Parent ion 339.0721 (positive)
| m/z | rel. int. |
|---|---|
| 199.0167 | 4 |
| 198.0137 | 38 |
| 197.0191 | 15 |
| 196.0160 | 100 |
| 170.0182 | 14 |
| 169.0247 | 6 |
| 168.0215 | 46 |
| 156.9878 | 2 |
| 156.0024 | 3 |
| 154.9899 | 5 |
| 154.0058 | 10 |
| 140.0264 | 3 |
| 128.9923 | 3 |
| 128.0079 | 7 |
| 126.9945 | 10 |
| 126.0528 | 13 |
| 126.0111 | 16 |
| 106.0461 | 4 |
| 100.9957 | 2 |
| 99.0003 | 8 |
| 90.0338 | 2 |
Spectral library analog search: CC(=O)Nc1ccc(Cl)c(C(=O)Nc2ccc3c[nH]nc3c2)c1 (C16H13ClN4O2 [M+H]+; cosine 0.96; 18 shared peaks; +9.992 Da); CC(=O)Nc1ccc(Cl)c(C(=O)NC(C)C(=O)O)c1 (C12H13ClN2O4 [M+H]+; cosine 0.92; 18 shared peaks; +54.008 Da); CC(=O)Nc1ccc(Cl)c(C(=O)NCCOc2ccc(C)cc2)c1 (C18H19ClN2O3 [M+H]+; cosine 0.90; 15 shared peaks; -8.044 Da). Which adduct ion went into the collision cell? [M+H]+. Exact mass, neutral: 338.0645. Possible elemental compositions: C13H14ClF3N2O3 (+0.9 ppm), C17H17ClFO2P (+2.8 ppm), C11H10F4N4O4 (+3.0 ppm); 107 CHNOPSFCl formulas within 10 ppm. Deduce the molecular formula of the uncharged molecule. C13H14ClF3N2O3. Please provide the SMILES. CC(=O)Nc1ccc(Cl)c(C(=O)N(CCO)CC(F)(F)F)c1. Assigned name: 2-chloro-5-acetamido-N-(2-hydroxyethyl)-N-(2,2,2-trifluoroethyl)benzamide. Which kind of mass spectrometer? Bruker timsTOF Pro 2. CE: 40 eV. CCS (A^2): 167.7.
